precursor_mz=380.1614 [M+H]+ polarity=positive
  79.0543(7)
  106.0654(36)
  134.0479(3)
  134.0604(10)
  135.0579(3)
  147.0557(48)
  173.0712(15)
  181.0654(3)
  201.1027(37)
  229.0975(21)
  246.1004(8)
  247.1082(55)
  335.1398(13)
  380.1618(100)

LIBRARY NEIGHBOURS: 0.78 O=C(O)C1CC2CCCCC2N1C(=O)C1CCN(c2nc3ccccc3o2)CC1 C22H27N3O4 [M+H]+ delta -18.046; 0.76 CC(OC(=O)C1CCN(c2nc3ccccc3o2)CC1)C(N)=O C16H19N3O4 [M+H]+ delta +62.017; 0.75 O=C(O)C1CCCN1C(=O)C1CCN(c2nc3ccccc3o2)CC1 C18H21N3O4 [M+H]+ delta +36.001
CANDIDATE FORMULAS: C18H22FN3O5 (-0.6 ppm), C21H21N3O4 (+2.4 ppm), C15H22N7O3P (+5.1 ppm), C22H22FN3S (+6.0 ppm), C15H30N3O2PS2 (+6.4 ppm); 92 CHNOPSFCl formulas within 10 ppm
FORMULA: C21H21N3O4
FRAGMENTS: 247.1082 C13H15N2O3+, 201.1027 C12H13N2O+, 147.0557 C8H7N2O+
SMILES: c1ccccc1C(OC(=O)C1CCN(c2nc3ccccc3o2)CC1)C(N)=O
INSTRUMENT: Bruker timsTOF Pro 2
COLLISION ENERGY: 20/40/60 eV combined
CCS: 185.8
